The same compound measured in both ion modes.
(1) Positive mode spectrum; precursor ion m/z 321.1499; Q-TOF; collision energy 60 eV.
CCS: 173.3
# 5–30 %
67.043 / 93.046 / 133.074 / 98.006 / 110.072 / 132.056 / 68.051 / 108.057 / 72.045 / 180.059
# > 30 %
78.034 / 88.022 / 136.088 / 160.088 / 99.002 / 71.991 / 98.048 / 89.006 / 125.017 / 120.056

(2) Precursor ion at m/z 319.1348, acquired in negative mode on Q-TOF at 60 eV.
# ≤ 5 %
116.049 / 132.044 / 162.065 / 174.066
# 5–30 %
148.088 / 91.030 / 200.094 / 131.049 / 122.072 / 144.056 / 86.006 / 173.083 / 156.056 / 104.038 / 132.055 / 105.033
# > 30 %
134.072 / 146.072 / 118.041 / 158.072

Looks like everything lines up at 320.1426 from 321.1499 as [M+H]+; 320.1421 from 319.1348 as [M-H]- neutral.
formula	C14H20N6OS
fragments	from the [M+H]+ precursor, 160.088 C9H10N3+, 136.088 C7H10N3+, 125.017 C5H5N2S+, 99.002 C3H3N2S+, 78.034 C5H4N+
smiles	CCc1nsc(N2CC(OC)CC2c2nc(C3CC3)n[nH]2)n1
name	5-[(2S,4R)-2-(3-cyclopropyl-1H-1,2,4-triazol-5-yl)-4-methoxypyrrolidin-1-yl]-3-ethyl-1,2,4-thiadiazole
